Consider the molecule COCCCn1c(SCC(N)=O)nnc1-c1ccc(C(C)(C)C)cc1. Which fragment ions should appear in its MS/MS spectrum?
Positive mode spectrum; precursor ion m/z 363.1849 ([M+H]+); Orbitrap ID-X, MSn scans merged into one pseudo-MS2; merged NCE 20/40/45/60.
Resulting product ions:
45.0333,12
57.0698,8
73.0643,10
77.0385,10
89.0385,10
91.0542,11
103.0541,8
105.0698,22
116.0494,30
117.0698,17
118.0776,10
130.0650,76
144.0807,18
145.0886,49
160.1120,100
161.0960,50
187.1228,16
246.1057,48
274.1007,17
363.1847,28
